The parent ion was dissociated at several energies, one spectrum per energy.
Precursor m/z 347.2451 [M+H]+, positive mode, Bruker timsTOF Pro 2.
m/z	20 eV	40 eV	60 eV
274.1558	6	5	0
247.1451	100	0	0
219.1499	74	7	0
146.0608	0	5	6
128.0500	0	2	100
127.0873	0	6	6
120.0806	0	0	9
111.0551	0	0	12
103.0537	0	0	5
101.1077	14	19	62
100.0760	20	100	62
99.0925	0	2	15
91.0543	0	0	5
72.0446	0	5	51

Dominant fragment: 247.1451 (C14H19N2O2+) at low energy, 128.0500 (C9H6N+) at high energy.
{"fragments": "247.1451 C14H19N2O2+, 219.1499 C13H19N2O+, 128.0500 C9H6N+, 111.0551 C5H7N2O+, 101.1077 C5H13N2+, 100.0760 C5H10NO+, 99.0925 C5H11N2+, 72.0446 C3H6NO+", "formula": "C19H30N4O2", "smiles": "CC(C)N(C)C(=O)NC(Cc1ccccc1)C(=O)N1CCN(C)CC1"}
